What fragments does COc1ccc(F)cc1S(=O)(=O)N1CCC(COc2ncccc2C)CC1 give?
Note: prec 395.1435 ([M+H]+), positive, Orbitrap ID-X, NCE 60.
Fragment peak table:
77.0382 [8%] <C6H5+>; 82.0647 [4%] <C5H8N+>; 93.0331 [3%] <C6H5O+>; 95.0487 [12%] <C6H7O+>; 96.0804 [4%] <C6H10N+>; 97.0444 [100%] <C6H6F+>; 97.0881 [10%] <C6H11N+>; 105.0330 [4%] <C7H5O+>; 105.0443 [4%]; 113.0393 [30%] <C6H6FO+>; 123.0348 [25%]; 125.0393 [6%] <C7H6FO+>; 141.0342 [32%]; 189.0014 [28%] <C7H6FO3S+>; 207.0119 [24%]; 286.0909 [12%]
